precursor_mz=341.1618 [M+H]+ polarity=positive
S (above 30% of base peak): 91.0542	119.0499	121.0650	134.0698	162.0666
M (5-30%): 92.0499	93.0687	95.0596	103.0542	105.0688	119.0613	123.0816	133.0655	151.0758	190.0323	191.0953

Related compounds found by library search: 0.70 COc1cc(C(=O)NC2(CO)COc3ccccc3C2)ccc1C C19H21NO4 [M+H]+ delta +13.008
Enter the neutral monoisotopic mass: 340.1535
Best-fit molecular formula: C18H20N4O3
Fragment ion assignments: 162.0666 C8H8N3O+; 121.0650 C8H9O+; 91.0542 C7H7+
Class-specific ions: 91.0542 = benzyl/tropylium
Tentative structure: c1ccc(OC)c(C(CO)NCc2nc(-c3cc(C)ccn3)no2)c1
Chemical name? 2-(2-methoxyphenyl)-2-({[3-(4-methylpyridin-2-yl)-1,2,4-oxadiazol-5-yl]methyl}amino)ethan-1-ol
Instrument: Bruker timsTOF Pro 2
Energy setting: 40 eV
Collision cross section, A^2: 181.9
